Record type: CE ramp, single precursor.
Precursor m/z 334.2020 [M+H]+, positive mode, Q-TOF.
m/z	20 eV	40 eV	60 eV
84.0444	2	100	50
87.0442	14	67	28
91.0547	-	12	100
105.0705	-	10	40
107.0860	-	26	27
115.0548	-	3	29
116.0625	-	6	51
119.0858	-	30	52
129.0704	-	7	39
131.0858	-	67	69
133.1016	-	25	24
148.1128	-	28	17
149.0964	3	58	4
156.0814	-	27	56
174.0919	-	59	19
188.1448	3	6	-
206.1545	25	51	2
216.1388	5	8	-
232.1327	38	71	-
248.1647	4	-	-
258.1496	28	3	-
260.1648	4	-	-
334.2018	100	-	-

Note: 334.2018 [C19H28NO4+] is the top peak at low CE, replaced by 91.0547 [C7H7+] once the energy is high.
{"formula": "C19H27NO4", "smiles": "C1COC(CC(=O)N2CC(c3cc(C)ccc3C)OCC2C)OC1"}
